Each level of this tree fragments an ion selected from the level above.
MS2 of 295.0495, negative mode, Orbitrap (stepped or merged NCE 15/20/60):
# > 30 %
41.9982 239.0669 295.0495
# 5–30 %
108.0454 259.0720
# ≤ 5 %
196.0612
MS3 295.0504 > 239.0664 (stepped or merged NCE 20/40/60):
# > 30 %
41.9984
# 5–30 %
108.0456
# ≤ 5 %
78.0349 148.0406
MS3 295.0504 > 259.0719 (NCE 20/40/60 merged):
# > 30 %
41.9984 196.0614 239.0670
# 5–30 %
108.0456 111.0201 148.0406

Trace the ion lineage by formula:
C10H13ClFN2O5- -(ClFH2)-> C10H11N2O5-
C10H13ClFN2O5- -(ClH)-> C10H12FN2O5-
adduct: [M+Cl]-
formula: C10H13FN2O5
smiles: CC1(F)C(O)C(CO)OC1n1ccc(=O)[nH]c1=O
